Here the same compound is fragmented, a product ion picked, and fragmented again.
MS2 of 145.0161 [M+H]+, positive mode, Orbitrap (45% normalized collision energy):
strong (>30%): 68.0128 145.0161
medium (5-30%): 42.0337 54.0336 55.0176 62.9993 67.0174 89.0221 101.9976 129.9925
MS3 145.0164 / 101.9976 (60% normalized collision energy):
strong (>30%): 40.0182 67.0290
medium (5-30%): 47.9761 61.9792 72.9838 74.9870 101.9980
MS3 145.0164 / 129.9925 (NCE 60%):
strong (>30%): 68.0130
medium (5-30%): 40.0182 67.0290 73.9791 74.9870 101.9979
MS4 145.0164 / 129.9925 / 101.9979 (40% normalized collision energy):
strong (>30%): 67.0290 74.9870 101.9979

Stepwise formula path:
C5H6ClN2O+, minus C2H3O gives C3H3ClN2+
C5H6ClN2O+, minus CH3 gives C4H3ClN2O+, minus CO gives C3H3ClN2+
formula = C5H5ClN2O
smiles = COc1cnnc(Cl)c1
name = 3-CHLORO-5-METHOXYPYRIDAZINE
